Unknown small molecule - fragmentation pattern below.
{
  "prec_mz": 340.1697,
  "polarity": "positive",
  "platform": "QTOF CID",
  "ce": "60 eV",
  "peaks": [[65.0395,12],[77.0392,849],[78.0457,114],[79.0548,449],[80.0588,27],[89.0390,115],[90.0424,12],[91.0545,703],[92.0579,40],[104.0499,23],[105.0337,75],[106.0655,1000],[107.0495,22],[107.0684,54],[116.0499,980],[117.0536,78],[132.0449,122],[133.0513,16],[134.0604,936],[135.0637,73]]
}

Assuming [M+H]+, subtracting the adduct gives 340.1697 - 1.0073 = 339.1624 Da for the neutral.
42 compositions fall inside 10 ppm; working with C16H25N3O3S (+2.2 ppm; RDBE 6).
Peak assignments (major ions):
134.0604 C8H8NO+, loss of C8H18N2O2S
132.0449 C8H6NO+, loss of C8H20N2O2S
116.0499 C8H6N+, loss of C8H20N2O3S
106.0655 C7H8N+, loss of C9H18N2O3S
105.0337 C7H5O+, loss of C9H21N3O2S; benzoyl
91.0545 C7H7+, loss of C9H19N3O3S
89.0390 C7H5+, loss of C9H21N3O3S
79.0548 C6H7+, loss of C10H19N3O3S
77.0392 C6H5+, loss of C10H21N3O3S; phenyl
ID: c1ccc(NC)c(C(=O)N2CCC(NS(=O)(=O)CCC)CC2)c1  FORMULA: C16H25N3O3S
